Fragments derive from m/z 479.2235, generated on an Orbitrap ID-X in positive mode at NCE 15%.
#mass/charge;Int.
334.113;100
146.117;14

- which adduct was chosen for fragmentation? [M]+
- Formulas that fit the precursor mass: C27H33N3O3S (-0.4 ppm), C16H35F2N5O7S (+3.2 ppm), C23H32F2N5O2P (-4.4 ppm), C18H40F2N3O3PS2 (+4.9 ppm); 97 CHNOPSFCl formulas within 5 ppm
- Based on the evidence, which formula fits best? C27H33N3O3S
